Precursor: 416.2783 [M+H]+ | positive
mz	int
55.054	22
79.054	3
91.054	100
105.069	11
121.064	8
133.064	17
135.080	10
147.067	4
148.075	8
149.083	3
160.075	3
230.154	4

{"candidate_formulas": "C15H39Cl2N9 (+1.1 ppm), C23H36F3NO2 (+2.9 ppm), C25H37NO4 (-3.0 ppm); 18 CHNOPSFCl formulas within 5 ppm", "formula": "C25H37NO4", "precursor_ion": "C25H38NO4+", "class": "Benzenoids > Benzene and substituted derivatives > Benzyl alcohols", "groups": "phenol, alcohol, secondary amine, benzene ring", "smiles": "OCc1cc(C(O)CNCCCCCCOCCCCc2ccccc2)ccc1O", "name": "salmeterol", "instrument": "Orbitrap ID-X", "collision_energy": "NCE 60%"}
